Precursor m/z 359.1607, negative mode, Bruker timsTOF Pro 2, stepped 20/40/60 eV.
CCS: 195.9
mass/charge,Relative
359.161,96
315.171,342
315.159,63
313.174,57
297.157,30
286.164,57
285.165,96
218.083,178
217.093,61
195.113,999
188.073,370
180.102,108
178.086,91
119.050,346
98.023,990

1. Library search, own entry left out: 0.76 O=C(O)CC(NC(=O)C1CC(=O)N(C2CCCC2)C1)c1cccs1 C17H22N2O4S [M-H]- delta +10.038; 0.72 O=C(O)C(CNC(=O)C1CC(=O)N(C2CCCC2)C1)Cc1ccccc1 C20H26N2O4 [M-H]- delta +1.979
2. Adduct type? [M-H]-
3. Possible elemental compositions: C13H25N6O4P (+1.4 ppm), C19H24N2O5 (-1.5 ppm), C15H20F4N6 (-1.6 ppm), C14H27F3N2O3S (-4.1 ppm), C25H25Cl (+9.7 ppm); 71 CHNOPSFCl formulas within 10 ppm
4. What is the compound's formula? C19H24N2O5
5. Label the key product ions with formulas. 315.171 C18H23N2O3-; 218.083 C12H12NO3-; 195.113 C10H15N2O2-; 188.073 C11H10NO2-; 180.102 C10H14NO2-; 178.086 C10H12NO2-; 119.050 C8H7O-; 98.023 C4H4NO2-
6. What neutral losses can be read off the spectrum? CO2 (carbon dioxide) to 315.171
7. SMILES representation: COc1ccc(CNC(=O)C2CC(=O)N(C3CCCC3)C2)cc1C(=O)O
